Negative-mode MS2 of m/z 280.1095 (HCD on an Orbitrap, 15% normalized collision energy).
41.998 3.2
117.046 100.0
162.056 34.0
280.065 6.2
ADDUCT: [M-H]-
FORMULA: C16H15N3O2
FRAGMENTS: 162.056 C9H8NO2-; 117.046 C7H5N2-; 41.998 CNO-
GROUPS: alcohol, nitrile, urea, benzene ring
SMILES: N#Cc1ccc(NC(=O)NCC(O)c2ccccc2)cc1
